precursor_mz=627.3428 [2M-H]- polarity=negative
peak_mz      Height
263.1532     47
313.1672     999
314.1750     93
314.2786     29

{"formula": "C17H22N4O2", "fragments": "313.1672 C17H21N4O2-", "groups": "amide; benzene ring", "smiles": "CC(C)c1ccc(C(=O)NCc2nnc(C3CCOC3)[nH]2)cc1", "instrument": "Bruker timsTOF Pro 2", "collision_energy": "20/40/60 eV combined", "ccs": "254.7"}
